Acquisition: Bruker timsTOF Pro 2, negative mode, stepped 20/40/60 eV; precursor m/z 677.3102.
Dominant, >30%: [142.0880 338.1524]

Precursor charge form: [2M-H]-. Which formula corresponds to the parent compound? C19H21N3O3. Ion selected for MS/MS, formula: C38H41N6O6-. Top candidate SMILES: O=C(O)CC1CCCN(C(=O)Nc2ccnc(-c3ccccc3)c2)C1. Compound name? 2-{1-[(2-phenylpyridin-4-yl)carbamoyl]piperidin-3-yl}acetic acid.
